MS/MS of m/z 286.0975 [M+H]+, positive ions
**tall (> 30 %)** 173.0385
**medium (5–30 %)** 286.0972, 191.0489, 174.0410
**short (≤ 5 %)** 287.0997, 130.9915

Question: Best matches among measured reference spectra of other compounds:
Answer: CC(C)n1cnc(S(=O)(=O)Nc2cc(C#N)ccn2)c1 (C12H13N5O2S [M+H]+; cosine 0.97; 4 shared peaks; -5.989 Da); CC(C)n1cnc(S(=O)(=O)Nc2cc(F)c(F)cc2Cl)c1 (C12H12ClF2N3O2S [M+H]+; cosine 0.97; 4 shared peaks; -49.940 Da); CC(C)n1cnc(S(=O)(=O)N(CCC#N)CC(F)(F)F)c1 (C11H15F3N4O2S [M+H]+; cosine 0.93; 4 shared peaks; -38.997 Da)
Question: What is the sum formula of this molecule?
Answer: C10H15N5O3S
Question: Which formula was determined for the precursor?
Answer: C10H16N5O3S+
Question: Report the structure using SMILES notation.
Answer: n1c(NS(=O)(=O)c2cn(C(C)C)cn2)noc1CC
Question: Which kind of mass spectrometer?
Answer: Bruker timsTOF Pro 2
Question: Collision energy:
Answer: 20 eV
Question: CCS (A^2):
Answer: 166.4
